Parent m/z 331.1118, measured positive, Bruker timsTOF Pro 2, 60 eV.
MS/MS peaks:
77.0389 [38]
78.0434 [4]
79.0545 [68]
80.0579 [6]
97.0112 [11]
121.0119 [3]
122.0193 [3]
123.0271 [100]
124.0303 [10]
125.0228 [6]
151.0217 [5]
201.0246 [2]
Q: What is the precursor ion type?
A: [M+H]+
Q: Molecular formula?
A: C17H18N2O3S
Q: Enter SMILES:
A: CNC(=O)c1ccc(OC)c(NC(=O)c2sccc2C2CC2)c1
